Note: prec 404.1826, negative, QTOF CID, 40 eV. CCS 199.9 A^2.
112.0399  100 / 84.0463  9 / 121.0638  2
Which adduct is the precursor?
[M+HCOO]-
What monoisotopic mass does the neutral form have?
359.1845
Formula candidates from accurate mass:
C19H25N3O4 (-0.3 ppm), C12H31ClN5O3P (-2.5 ppm), C14H25F4N3O3 (+3.3 ppm), C17H24F3N3O2 (+6.5 ppm), C14H31FNO6P (-8.1 ppm); 50 CHNOPSFCl formulas within 10 ppm
Formula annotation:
C19H25N3O4
What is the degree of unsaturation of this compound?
9
Report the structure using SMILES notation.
CNC(=O)C1CC(=O)N(C2CN(C(=O)COc3cc(C)cc(C)c3)C2)C1
